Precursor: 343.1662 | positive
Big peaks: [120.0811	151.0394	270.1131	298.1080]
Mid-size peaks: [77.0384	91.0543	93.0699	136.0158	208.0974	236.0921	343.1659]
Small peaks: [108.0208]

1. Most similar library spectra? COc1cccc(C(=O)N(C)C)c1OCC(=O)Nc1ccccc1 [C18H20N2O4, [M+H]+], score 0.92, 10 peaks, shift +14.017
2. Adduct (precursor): [M+H]+
3. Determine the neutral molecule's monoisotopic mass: 342.1580
4. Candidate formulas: C9H23FN8O3S (-2.5 ppm), C19H22N2O4 (+2.8 ppm), C18H25F2O2P (+8.5 ppm); 57 CHNOPSFCl formulas within 10 ppm
5. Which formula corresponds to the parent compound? C19H22N2O4
6. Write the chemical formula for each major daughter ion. 298.1080 C17H16NO4+, 151.0394 C8H7O3+, 120.0811 C8H10N+
7. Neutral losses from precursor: C2H7N (dimethylamine or ethylamine) to 298.1080
8. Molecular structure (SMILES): COc1cccc(C(=O)N(C)C)c1OCC(=O)Nc1ccc(C)cc1
9. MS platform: Bruker timsTOF Pro 2
10. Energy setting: 20/40/60 eV combined
11. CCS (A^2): 184.8
